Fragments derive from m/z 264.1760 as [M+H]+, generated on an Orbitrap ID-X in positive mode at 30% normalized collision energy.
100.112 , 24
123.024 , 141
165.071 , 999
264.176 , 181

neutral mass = 263.1685
formula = C16H22FNO
fragments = 165.071 C10H10FO+; 123.024 C7H4FO+
rdbe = 6
class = Organic oxygen compounds > Organooxygen compounds > Carbonyl compounds
smiles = CC1CCN(CCCC(=O)c2ccc(F)cc2)CC1
name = Melperone
